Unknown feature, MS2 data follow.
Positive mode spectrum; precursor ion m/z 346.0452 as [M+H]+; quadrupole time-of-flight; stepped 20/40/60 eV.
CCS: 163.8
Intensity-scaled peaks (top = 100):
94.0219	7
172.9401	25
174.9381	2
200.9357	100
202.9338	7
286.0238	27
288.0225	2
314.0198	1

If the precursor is [M+H]+, then M = 346.0452 - 1.0073 = 345.0379 Da.
Allowing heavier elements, C14H17BrFNO3 fits at +1.0 ppm (RDBE 6).
Fragment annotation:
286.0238 C12H14BrFNO+, loss of C2H4O2
200.9357 C7H3BrFO+, loss of C7H15NO2
172.9401 C6H3BrF+, loss of C8H15NO3
94.0219 C6H3F+, loss of C8H15BrNO3
Structural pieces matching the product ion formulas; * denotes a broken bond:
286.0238 *C(NC(=O)c1ccc(F)cc1Br)C(C)CC
200.9357 *C(=O)c1ccc(F)cc1Br
172.9401 *c1ccc(F)cc1Br
94.0219 *c1ccc(F)cc1*
What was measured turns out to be c1cc(F)cc(Br)c1C(=O)NC(C(=O)OC)C(C)CC, i.e. C14H17BrFNO3.
